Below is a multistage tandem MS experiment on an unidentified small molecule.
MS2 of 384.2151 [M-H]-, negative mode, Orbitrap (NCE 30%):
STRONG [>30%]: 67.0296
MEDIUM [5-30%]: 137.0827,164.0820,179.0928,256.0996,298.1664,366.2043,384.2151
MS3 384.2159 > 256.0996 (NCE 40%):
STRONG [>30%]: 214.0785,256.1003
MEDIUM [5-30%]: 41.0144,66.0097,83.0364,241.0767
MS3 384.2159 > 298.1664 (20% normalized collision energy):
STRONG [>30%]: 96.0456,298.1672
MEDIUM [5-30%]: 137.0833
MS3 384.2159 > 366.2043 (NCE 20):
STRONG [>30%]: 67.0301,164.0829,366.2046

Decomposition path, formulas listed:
C19H26N7O2- -(C3H6N2O)-> C16H20N5O-
C19H26N7O2- -(H2O)-> C19H24N7O-
{"formula": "C19H27N7O2", "smiles": "CN(C)c1cc(N2CC(O)CC2CNC(=O)C2CC(n3ccnc3)C2)ncn1"}
